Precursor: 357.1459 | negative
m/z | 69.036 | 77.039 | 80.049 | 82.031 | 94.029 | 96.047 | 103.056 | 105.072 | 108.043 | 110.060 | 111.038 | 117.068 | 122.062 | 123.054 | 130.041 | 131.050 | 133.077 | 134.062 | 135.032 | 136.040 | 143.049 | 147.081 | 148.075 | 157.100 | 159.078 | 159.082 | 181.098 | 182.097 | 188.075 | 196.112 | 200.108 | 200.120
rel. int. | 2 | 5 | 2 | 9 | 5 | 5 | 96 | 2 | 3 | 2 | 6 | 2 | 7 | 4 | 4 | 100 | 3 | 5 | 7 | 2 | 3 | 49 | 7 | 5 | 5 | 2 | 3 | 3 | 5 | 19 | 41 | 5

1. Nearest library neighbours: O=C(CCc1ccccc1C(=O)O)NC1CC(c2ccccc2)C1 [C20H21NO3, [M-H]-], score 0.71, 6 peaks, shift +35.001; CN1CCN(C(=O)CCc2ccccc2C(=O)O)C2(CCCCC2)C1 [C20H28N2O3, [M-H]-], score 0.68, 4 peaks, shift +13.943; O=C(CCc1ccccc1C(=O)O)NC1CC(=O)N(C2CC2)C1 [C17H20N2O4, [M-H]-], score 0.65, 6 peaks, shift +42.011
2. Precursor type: [M-H]-
3. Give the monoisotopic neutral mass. 358.1529
4. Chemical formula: C19H22N2O5
5. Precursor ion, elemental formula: C19H21N2O5-
6. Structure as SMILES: Cc1cc(C2(NC(=O)CCc3ccccc3C(=O)O)CCOCC2)on1
7. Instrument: Bruker timsTOF Pro 2
8. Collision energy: 60 eV
9. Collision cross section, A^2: 182.6
